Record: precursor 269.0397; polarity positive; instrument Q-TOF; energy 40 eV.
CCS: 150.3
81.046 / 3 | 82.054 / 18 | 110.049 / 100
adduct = [M+H]+
neutral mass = 268.0318
formula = C11H9FN2O3S
precursor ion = C11H10FN2O3S+
fragments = 82.054 C4H6N2+
groups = sulfonamide; benzene ring; pyridine; aryl fluoride
smiles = S(=O)(=O)(Nc1cccnc1O)c1ccccc1F
